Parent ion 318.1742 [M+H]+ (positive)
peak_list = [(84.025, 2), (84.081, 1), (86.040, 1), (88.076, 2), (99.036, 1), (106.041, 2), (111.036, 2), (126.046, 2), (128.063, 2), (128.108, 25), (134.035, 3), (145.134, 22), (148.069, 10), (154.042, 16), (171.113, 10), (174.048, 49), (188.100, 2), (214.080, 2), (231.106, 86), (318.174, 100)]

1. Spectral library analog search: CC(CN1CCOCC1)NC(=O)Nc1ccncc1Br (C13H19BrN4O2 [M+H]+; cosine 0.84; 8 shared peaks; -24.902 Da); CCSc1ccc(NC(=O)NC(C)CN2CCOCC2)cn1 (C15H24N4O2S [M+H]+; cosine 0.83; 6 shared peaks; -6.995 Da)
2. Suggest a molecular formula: C13H21F2N5O2
3. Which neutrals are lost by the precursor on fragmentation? C4H9NO (morpholine) to 231.106
4. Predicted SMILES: CC(CNC(=O)Nc1ccn(CC(F)F)n1)N1CCOCC1
5. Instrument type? Bruker timsTOF Pro 2
6. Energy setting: 20/40/60 eV combined
7. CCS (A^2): 171.9
